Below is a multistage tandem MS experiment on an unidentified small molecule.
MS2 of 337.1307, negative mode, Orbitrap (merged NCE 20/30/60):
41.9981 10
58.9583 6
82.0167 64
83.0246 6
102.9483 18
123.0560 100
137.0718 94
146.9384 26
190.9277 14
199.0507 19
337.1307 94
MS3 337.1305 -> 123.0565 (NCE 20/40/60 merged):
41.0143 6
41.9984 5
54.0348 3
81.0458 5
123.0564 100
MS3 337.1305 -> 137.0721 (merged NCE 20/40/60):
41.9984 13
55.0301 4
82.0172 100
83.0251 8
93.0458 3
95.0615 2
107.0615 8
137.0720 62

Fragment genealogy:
C18H17N4O3- -(C12H10N2O2)-> C6H7N2O-
C18H17N4O3- -(C11H8N2O2)-> C7H9N2O-
{"adduct": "[M-H]-", "formula": "C18H18N4O3", "smiles": "Cc1ncn(CC(=O)NCc2cncc(-c3ccco3)c2)c(=O)c1C"}
